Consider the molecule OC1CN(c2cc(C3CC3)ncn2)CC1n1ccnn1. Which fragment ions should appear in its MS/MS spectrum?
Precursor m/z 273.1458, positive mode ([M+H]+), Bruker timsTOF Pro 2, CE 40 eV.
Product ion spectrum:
peaks = {144.0809: 4, 148.0872: (6, "C8H10N3+"), 161.1079: 5, 171.0921: (3, "C11H11N2+"), 186.1028: (5, "C11H12N3+"), 188.1188: (100, "C11H14N3+"), 204.1132: (4, "C11H14N3O+")}
Ion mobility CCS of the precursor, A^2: 165.2
